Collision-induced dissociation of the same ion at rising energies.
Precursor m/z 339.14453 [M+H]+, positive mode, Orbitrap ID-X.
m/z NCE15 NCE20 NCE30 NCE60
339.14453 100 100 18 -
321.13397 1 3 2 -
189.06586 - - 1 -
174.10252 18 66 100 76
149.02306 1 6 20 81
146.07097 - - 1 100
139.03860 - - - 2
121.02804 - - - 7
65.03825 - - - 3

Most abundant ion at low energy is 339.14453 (C18H19N4O3+); at high energy it is 146.07097 (C8H8N3+).
Fragments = 174.10252 C10H12N3+, 149.02306 C8H5O3+, 146.07097 C8H8N3+
Formula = C18H18N4O3
Smiles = CCn1c(CCNC(=O)c2ccc3c(c2)OCO3)nc2cccnc21
Name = N-(2-{3-ETHYL-3H-IMIDAZO[4,5-B]PYRIDIN-2-YL}ETHYL)-2H-1,3-BENZODIOXOLE-5-CARBOXAMIDE
